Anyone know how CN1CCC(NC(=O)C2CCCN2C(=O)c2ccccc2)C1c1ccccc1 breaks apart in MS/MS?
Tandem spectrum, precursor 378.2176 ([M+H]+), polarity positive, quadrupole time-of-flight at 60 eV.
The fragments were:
- 30-100%: 105.0340 [C7H5O+], 77.0386 [C6H5+]
- 5-30%: 160.1126 [C11H14N+]
- 0-5%: 117.0703 [C9H9+], 129.0702 [C10H9+], 158.0967 [C11H12N+], 115.0548 [C9H7+], 91.0543 [C7H7+]
CCS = 194.1
